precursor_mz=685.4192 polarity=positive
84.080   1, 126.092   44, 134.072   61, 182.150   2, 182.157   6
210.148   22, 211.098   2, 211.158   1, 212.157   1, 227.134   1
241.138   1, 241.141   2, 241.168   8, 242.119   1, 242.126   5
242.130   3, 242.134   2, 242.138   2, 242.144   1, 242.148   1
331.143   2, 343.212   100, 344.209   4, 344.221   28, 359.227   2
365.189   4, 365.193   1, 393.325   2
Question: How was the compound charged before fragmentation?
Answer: [2M+H]+
Question: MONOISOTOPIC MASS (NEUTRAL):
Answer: 342.2056
Question: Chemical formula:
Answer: C19H26N4O2
Question: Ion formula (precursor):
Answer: C38H53N8O4+
Question: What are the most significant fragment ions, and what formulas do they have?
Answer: 343.212 C19H27N4O2+, 242.130 C14H16N3O+, 210.148 C12H20NO2+, 134.072 C7H8N3+, 126.092 C7H12NO+
Question: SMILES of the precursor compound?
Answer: CC(C)(C)C(=O)NC1CCC(C(=O)Nc2ccc3c[nH]nc3c2)CC1
Question: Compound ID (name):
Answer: 4-(2,2-dimethylpropanamido)-N-(2H-indazol-6-yl)cyclohexane-1-carboxamide
Question: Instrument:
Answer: Bruker timsTOF Pro 2
Question: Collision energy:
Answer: 40 eV
Question: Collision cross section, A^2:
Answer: 281.7
